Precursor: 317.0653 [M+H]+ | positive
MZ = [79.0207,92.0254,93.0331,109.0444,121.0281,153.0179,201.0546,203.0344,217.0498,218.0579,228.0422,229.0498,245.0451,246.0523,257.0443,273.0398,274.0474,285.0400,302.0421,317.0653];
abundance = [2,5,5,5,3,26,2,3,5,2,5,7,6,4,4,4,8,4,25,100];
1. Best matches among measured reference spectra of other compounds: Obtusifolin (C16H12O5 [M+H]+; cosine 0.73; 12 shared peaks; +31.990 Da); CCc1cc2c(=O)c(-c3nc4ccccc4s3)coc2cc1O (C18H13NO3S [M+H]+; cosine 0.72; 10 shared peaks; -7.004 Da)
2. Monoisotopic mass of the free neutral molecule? 316.0583
3. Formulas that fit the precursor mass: C16H12O7 (-0.9 ppm), C12H17ClN4S2 (-0.9 ppm), C9H9FN6O6 (+4.0 ppm), C13H13FO8 (-4.5 ppm); 44 CHNOPSFCl formulas within 5 ppm
4. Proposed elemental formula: C16H12O7
5. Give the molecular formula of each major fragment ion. 302.0421 C15H10O7+, 274.0474 C14H10O6+, 153.0179 C7H5O4+, 93.0331 C6H5O+, 92.0254 C6H4O+
6. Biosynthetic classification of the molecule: Shikimates and Phenylpropanoids / Flavonoids / Flavonols
7. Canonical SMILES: COc1ccc(-c2oc3cc(O)cc(O)c3c(=O)c2O)cc1O
8. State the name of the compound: Tamarixetin
9. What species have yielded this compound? Ginkgo biloba, Chromolaena odorata, Tamarix senegalensis and 8 more
10. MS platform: Orbitrap ID-X
11. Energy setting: NCE 20/45/60 merged
